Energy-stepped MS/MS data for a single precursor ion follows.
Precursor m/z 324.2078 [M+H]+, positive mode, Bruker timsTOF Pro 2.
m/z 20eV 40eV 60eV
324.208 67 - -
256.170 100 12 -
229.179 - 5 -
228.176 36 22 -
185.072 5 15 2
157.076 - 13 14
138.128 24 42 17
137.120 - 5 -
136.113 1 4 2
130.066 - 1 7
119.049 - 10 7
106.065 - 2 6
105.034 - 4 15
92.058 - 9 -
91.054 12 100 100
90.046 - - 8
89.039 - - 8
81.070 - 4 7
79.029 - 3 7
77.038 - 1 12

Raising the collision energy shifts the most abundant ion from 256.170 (C17H22NO+) to 91.054 (C7H7+).
{"fragments": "256.170 C17H22NO+, 228.176 C16H22N+, 185.072 C11H9N2O+, 157.076 C10H9N2+, 138.128 C9H16N+, 119.049 C8H7O+, 105.034 C7H5O+, 91.054 C7H7+", "formula": "C20H25N3O", "smiles": "O=C(c1ccc(Cn2cccn2)cc1)N1CCCC2CCCCC21"}
